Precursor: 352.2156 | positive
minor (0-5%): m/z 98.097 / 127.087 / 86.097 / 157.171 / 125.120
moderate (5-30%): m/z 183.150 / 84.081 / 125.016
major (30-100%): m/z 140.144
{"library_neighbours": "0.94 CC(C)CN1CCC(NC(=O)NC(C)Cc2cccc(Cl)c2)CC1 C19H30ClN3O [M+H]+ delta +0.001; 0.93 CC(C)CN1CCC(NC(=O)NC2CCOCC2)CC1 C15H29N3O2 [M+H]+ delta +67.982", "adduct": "[M+H]+", "candidate_formulas": "C14H27F2N5O3 (+0.4 ppm), C19H30ClN3O (+1.7 ppm), C17H26FN5O2 (+3.6 ppm), C15H34N3O2PS (-7.4 ppm), C16H34ClN3OS (-7.9 ppm); 25 CHNOPSFCl formulas within 10 ppm", "formula": "C19H30ClN3O", "fragments": "183.150 C10H19N2O+; 140.144 C9H18N+; 125.016 C7H6Cl+; 98.097 C6H12N+; 84.081 C5H10N+", "diagnostic_ions": "125.016 = chlorobenzyl; 84.081 = tetrahydropyridinium (piperidine type)", "groups": "tertiary amine, urea, benzene ring, piperidine, aryl chloride", "name": "1-[1-(4-chlorophenyl)propan-2-yl]-3-[1-(2-methylpropyl)piperidin-4-yl]urea", "smiles": "CC(C)CN1CCC(NC(=O)NC(C)Cc2ccc(Cl)cc2)CC1", "instrument": "Bruker timsTOF Pro 2", "collision_energy": "40 eV", "ccs": "180.7"}
